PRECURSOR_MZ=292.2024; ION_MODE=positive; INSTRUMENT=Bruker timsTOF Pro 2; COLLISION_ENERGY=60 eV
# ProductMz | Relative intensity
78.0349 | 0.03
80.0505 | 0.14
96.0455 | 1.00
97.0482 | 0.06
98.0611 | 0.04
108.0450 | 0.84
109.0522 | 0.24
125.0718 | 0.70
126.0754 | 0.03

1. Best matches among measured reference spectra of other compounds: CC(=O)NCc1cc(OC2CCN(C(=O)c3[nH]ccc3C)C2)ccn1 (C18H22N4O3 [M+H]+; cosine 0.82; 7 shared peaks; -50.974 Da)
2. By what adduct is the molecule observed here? [M+H]+
3. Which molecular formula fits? C16H25N3O2
4. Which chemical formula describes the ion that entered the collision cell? C16H26N3O2+
5. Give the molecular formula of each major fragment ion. 125.0718 C6H9N2O+, 108.0450 C6H6NO+, 98.0611 C5H8NO+, 96.0455 C5H6NO+, 80.0505 C5H6N+
6. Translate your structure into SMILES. NCC(C(=O)NCc1cncc(O)c1)C1CCCCCC1
